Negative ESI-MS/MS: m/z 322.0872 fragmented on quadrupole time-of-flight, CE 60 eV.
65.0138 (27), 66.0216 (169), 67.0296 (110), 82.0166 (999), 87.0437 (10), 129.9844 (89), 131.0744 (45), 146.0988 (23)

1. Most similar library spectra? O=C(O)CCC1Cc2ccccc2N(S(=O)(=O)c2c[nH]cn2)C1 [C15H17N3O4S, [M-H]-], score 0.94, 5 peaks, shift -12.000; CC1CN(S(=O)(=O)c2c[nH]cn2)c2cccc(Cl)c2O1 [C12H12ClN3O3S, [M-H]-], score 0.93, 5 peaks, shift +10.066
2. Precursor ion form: [M-H]-
3. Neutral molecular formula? C14H17N3O4S
4. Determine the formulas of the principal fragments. 131.0744 C9H9N-; 129.9844 C3H2N2O2S-; 67.0296 C3H3N2-
5. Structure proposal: CCC(Cc1ccc(NS(=O)(=O)c2c[nH]cn2)cc1)C(=O)O
